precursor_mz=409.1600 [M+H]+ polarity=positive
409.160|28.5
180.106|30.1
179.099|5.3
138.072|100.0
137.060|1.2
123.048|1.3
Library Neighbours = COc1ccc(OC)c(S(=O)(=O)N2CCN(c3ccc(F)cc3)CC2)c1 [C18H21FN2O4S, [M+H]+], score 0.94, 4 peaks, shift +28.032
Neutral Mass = 408.1519
Formula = C20H25FN2O4S
Precursor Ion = C20H26FN2O4S+
Rdbe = 9
Smiles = CCOc1ccc(OCC)c(S(=O)(=O)N2CCN(c3ccc(F)cc3)CC2)c1
Instrument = Bruker timsTOF Pro 2
Collision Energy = stepped 20/40/60 eV
Ccs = 195.8
